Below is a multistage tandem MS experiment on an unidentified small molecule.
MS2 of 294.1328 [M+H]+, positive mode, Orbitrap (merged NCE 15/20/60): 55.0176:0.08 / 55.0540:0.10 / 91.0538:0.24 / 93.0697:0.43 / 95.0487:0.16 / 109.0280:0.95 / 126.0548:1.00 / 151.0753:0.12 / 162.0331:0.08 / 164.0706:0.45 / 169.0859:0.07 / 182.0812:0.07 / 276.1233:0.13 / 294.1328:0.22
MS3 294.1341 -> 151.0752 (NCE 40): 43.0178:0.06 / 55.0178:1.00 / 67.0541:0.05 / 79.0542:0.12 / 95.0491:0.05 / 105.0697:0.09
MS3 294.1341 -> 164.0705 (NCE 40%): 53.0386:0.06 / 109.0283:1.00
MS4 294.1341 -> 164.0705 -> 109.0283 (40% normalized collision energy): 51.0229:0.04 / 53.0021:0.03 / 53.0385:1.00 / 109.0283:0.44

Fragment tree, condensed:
C15H20NO5+ -(C6H9NO3)-> C9H11O2+
C15H20NO5+ -(C6H10O3)-> C9H10NO2+ -(C3H5N)-> C6H5O2+
FORMULA	C15H19NO5
SMILES	Cc1coc(C(=O)NC2CCOC3(C2)CC(C(=O)O)C3)c1
